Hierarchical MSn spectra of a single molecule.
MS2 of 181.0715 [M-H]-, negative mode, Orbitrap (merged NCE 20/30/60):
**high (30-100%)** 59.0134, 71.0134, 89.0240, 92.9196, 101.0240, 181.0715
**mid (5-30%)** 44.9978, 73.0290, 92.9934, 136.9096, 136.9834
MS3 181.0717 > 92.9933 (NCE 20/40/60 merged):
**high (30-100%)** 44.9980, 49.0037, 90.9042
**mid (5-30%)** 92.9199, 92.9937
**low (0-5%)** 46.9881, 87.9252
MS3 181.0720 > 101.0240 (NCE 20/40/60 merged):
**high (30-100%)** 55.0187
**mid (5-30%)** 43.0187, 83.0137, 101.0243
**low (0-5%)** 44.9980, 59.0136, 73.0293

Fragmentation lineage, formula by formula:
C6H13O6- -(C2H8O3)-> C4H5O3-
{"formula": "C6H14O6", "np_class": "Carbohydrates / Saccharides", "smiles": "OCC(O)C(O)C(O)C(O)CO", "reported_from": "Theonella swinhoei, Aronia melanocarpa, among others"}
